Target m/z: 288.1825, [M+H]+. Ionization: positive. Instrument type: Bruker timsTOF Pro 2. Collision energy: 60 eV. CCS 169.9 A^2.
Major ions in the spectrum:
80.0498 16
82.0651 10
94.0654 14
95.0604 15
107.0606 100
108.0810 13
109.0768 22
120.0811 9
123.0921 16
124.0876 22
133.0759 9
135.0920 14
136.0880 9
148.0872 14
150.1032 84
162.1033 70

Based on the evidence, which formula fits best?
C15H21N5O
Elucidated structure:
Cc1cc(C)nc(NC2CCOC(c3ccnn3C)C2)n1
